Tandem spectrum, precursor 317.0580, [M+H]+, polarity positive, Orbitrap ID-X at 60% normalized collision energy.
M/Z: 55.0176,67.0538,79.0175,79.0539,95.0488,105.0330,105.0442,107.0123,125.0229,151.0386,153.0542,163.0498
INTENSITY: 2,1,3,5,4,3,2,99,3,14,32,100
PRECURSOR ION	C15H13N2O4S+
FRAGMENTS	107.0123 C6H3O2+, 95.0488 C6H7O+, 79.0539 C6H7+
FORMULA	C15H12N2O4S
SMILES	O=S(=O)(c1ccc2c(c1)OCCO2)n1cnc2ccccc21
